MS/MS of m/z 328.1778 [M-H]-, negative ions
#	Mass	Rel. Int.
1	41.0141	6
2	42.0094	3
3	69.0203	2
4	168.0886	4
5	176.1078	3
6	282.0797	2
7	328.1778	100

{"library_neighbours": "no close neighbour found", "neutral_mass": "329.1852", "candidate_formulas": "C17H23N5O2 (-0.3 ppm), C14H27ClF3N3 (+1.6 ppm), C12H24ClN9 (+2.3 ppm), C12H23F4N5O (+3.7 ppm); 13 CHNOPSFCl formulas within 5 ppm", "formula": "C17H23N5O2", "groups": "amide; alcohol; benzene ring; piperidine", "smiles": "CCC(CC(=O)N1CCC(O)(c2nn[nH]n2)CC1)c1ccccc1", "instrument": "Orbitrap ID-X", "collision_energy": "20% (normalized)"}
